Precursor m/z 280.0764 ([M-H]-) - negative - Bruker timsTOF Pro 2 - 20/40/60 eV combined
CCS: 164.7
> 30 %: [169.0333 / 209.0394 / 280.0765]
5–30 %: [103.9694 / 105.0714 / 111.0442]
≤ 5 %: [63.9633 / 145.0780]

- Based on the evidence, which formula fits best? C12H15N3O3S
- Structure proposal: CCc1nnc(NS(=O)(=O)c2ccc(C)cc2C)o1
